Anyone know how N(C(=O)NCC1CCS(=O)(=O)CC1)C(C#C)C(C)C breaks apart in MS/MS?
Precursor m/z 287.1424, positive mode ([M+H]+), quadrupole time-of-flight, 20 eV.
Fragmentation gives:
HIGH [> 30 %]: 164.075 / 147.048
MID [5–30 %]: 287.143 / 166.070 / 98.097 / 81.070 / 79.054
LOW [≤ 5 %]: 190.054 / 149.043
CCS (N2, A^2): 167.2
